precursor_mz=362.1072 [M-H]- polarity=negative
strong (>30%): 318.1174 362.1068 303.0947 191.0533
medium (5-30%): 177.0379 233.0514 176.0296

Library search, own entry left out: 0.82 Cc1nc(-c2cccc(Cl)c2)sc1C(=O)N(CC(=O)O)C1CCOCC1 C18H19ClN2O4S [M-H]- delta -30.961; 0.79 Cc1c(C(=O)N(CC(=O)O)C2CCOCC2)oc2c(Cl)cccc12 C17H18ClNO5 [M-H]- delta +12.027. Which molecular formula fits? C18H21NO5S. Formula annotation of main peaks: 318.1174 C17H20NO3S-, 303.0947 C16H17NO3S-, 177.0379 C10H9OS-. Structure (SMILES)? COc1ccc2sc(C(=O)N(CC(=O)O)C3CCOCC3)c(C)c2c1. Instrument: Bruker timsTOF Pro 2. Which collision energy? 20 eV. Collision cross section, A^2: 192.4.
